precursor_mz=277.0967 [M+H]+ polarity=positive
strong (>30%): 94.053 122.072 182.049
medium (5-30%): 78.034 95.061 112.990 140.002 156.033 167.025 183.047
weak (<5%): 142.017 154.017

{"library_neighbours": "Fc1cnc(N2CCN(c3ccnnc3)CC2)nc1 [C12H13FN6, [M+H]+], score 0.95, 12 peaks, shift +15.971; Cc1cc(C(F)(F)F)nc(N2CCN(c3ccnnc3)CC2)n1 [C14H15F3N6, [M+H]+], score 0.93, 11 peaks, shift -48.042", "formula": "C12H13ClN6", "precursor_ion": "C12H14ClN6+", "groups": "piperazine; pyrimidine; aryl chloride", "smiles": "Clc1cnc(N2CCN(c3ccnnc3)CC2)nc1", "instrument": "Bruker timsTOF Pro 2", "collision_energy": "40 eV", "ccs": "165.0"}
